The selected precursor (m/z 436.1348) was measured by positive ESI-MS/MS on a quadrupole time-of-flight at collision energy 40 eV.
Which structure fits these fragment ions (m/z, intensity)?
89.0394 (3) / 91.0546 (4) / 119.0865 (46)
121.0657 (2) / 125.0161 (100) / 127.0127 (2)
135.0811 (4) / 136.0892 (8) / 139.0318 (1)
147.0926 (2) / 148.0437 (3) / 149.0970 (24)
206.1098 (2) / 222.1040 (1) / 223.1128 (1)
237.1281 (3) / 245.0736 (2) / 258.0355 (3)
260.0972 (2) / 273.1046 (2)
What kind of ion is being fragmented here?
[M+H]+
Precursor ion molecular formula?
C22H27ClNO4S+
Molecular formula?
C22H26ClNO4S
From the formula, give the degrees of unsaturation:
10
Propose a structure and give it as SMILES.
Cc1cc(C)c(OCC(=O)N(Cc2cccc(Cl)c2)C2CCS(=O)(=O)C2)c(C)c1
